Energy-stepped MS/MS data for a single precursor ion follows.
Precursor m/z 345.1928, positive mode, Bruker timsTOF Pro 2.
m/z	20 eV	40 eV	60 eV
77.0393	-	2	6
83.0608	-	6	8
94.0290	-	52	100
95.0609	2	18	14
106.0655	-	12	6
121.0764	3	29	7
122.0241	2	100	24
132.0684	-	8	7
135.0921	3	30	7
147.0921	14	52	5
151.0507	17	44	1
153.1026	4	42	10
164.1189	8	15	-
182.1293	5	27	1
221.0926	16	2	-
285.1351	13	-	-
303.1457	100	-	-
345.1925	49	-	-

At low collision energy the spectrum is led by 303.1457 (C15H19N4O3+); at high energy, 94.0290 (C5H4NO+) takes over.
Anyone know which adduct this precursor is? [M+H]+
Can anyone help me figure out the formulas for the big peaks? 303.1457 C15H19N4O3+; 285.1351 C15H17N4O2+; 221.0926 C11H13N2O3+; 182.1293 C9H16N3O+; 164.1189 C9H14N3+; 153.1026 C8H13N2O+; 151.0507 C7H7N2O2+; 147.0921 C9H11N2+
Best-fit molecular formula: C18H24N4O3
Structure, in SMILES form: CC(C)Oc1cccnc1C(=O)N1CC(CO)C(c2cnn(C)c2)C1
